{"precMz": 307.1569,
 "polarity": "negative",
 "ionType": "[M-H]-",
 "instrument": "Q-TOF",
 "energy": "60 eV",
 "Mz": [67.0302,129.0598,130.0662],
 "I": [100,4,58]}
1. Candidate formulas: C18H20N4O (+1.5 ppm), C12H22F2N4O3 (-5.9 ppm), C13H26FN2O3P (-7.6 ppm), C12H25ClN4O3 (+8.6 ppm), C15H24N4OS (-9.4 ppm); 24 CHNOPSFCl formulas within 10 ppm
2. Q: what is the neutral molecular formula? C18H20N4O
3. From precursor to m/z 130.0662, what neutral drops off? C9H11N3O
4. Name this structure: 2-methyl-3-{2-[(1H-pyrazol-1-yl)methyl]pyrrolidine-1-carbonyl}-1H-indole
5. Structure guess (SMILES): Cc1[nH]c2ccccc2c1C(=O)N1CCCC1Cn1cccn1
